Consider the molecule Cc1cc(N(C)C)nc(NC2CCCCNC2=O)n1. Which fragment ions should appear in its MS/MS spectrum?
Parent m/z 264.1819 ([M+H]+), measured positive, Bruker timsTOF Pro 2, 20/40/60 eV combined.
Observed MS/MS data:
#Product m/z,Height
84.0808,146
95.0608,44
107.0609,59
109.0764,41
136.0874,115
153.1141,999
264.1824,689
Ion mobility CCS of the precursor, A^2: 163.0
